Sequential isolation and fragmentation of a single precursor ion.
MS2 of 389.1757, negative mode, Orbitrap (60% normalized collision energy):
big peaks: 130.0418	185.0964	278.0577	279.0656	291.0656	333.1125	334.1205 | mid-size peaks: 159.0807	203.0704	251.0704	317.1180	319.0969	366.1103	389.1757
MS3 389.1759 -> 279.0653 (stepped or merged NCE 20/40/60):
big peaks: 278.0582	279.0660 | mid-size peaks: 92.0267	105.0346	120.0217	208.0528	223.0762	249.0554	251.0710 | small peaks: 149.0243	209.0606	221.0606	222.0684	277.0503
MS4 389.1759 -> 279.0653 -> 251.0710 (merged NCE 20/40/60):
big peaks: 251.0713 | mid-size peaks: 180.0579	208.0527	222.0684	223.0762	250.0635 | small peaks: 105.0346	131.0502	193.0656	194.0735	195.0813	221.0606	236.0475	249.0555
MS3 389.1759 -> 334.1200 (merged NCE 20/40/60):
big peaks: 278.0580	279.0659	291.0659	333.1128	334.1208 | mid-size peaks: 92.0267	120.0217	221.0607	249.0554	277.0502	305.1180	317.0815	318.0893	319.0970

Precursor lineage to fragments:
C25H25O4- -(C8H14)-> C17H11O4- -(CO)-> C16H11O3-
C25H25O4- -(C4H7)-> C21H18O4-
1. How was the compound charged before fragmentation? [M-H]-
2. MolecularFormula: C25H26O4
3. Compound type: Phenylpropanoids and polyketides / Flavonoids
4. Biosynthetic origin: Shikimates and Phenylpropanoids / Flavonoids
5. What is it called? Licoflavone B
6. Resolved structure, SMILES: CC(C)=CCc1cc(-c2cc(=O)c3cc(CC=C(C)C)c(O)cc3o2)ccc1O
